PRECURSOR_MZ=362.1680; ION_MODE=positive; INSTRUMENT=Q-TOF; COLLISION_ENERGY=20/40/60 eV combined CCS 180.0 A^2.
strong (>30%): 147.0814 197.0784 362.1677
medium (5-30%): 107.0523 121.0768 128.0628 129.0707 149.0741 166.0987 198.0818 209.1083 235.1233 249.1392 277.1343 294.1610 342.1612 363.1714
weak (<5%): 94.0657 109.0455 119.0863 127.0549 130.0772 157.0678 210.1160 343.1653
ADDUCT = [M+H]+
NEUTRAL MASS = 361.1602
PRECURSOR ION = C19H22F2N3O2+
FRAGMENTS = 342.1612 C19H21FN3O2+, 197.0784 C11H11F2O+, 149.0741 C10H10F+
FORMULA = C19H21F2N3O2
GROUPS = amide; benzene ring; pyrazole
SMILES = Cn1cc(C2CC2C(=O)NC2CCCc3cc(OC(F)F)ccc32)cn1
